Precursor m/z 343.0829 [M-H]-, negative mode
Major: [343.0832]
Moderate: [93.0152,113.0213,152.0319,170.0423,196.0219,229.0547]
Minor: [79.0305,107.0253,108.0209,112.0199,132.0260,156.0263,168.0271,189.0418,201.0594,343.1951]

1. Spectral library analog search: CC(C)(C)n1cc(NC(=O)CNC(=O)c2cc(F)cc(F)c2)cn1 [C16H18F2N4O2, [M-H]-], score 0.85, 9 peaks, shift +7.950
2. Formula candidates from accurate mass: C14H12F4N4O2 (+1.6 ppm), C12H23ClFN2O2PS (+3.3 ppm), C15H21Cl2F3O (-5.8 ppm), C20H10F2N4 (+8.2 ppm), C9H10F6N8 (-9.0 ppm); 100 CHNOPSFCl formulas within 10 ppm
3. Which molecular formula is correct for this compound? C14H12F4N4O2
4. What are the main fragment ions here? 229.0547 C8H7F2N4O2-; 196.0219 C9H4F2NO2-; 170.0423 C8H6F2NO-; 156.0263 C7H4F2NO-; 152.0319 C8H4F2N-; 132.0260 C8H3FN-; 113.0213 C6H3F2-; 93.0152 C6H2F-
5. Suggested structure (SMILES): c1(C(=O)NCC(=O)Nc2cnn(CC(F)F)c2)ccc(F)c(F)c1
6. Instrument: Bruker timsTOF Pro 2
7. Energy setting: stepped 20/40/60 eV
8. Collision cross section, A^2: 177.4
